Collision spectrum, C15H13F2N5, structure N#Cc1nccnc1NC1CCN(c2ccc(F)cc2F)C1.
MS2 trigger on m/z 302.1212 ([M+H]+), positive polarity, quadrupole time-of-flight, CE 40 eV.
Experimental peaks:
BIG PEAKS (>30%) at m/z 140.0313 / 182.0781.
MID-SIZE PEAKS (5-30%) at m/z 127.0361 / 142.0468 / 145.0513 / 154.0468 / 180.0627.
SMALL PEAKS (<5%) at m/z 113.0203 / 120.0252 / 135.0668 / 148.0311 / 162.0719.
Collision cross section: 167.2
